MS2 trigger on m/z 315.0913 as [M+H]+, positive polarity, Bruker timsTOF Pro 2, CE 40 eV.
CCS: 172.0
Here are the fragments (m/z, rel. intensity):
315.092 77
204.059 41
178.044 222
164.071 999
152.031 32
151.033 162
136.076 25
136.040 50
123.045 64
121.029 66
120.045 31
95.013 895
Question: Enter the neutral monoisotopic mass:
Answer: 314.0837
Question: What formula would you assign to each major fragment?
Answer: 204.059 C10H10N3S+, 178.044 C8H8N3S+, 164.071 C9H10NO2+, 136.040 C7H6NO2+, 123.045 C7H7O2+, 121.029 C7H5O2+, 120.045 C7H6NO+, 95.013 C5H3O2+
Question: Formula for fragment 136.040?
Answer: C7H6NO2+
Question: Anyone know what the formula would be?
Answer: C15H14N4O2S
Question: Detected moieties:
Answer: amide, aniline nitrogen, piperazine, furan, thiophene, pyrimidine
Question: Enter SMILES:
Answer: c1cocc1C(=O)N1CCN(c2ncnc3ccsc23)CC1
Question: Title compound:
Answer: 1-(furan-3-carbonyl)-4-{thieno[3,2-d]pyrimidin-4-yl}piperazine
